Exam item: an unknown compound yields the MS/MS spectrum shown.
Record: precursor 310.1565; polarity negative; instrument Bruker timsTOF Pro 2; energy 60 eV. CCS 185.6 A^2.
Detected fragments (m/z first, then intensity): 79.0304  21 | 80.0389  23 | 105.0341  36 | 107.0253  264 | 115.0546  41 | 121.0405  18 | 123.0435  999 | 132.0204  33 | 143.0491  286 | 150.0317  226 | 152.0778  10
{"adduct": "[M-H]-", "formula": "C18H21N3O2", "smiles": "c12ccccc1CCCC2CC(=O)Nc1cc(C(N)=O)n(C)c1"}
